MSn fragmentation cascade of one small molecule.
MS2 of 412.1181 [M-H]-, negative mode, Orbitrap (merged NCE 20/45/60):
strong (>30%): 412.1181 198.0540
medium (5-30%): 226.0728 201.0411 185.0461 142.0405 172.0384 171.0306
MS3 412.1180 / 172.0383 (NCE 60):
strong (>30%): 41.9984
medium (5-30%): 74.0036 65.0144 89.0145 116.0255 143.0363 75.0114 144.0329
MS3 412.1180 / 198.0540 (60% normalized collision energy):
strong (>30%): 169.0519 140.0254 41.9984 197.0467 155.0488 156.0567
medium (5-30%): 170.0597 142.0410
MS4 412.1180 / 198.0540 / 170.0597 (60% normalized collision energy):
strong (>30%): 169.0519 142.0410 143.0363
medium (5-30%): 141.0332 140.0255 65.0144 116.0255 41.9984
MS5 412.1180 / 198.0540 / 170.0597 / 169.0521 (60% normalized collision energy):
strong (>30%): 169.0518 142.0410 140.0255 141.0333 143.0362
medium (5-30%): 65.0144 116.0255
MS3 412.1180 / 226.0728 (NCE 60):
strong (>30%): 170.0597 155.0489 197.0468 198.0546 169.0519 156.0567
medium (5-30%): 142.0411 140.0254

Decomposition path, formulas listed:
C20H19ClN5O3-, minus C9H11ClO2 gives C11H8N5O-
1. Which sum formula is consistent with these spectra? C20H20ClN5O3
2. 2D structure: CC(c1ccccc1Cl)N1CCN(c2cc3nc[nH]c(=O)c3cc2[N+](=O)[O-])CC1
